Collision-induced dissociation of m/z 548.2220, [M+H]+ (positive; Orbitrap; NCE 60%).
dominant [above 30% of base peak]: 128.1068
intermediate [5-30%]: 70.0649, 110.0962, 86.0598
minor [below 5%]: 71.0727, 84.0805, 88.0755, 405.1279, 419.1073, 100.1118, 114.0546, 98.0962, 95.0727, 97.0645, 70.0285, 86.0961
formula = C30H33N3O5S
smiles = CC1CN(CC(=O)Nc2ccc3c(c2)Cc2cccc(-c4cc(=O)cc(N5CCOCC5)o4)c2S3)CC(C)O1
